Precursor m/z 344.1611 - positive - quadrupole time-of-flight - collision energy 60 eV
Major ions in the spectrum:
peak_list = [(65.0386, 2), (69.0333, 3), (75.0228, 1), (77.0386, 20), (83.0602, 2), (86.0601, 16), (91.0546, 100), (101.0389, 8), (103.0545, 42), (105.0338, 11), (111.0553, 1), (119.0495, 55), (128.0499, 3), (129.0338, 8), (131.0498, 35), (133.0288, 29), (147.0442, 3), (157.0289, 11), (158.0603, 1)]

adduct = [M+H]+
formula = C18H21N3O4
smiles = CC(C)c1noc(CCCNC(=O)C2Cc3ccccc3C(=O)O2)n1
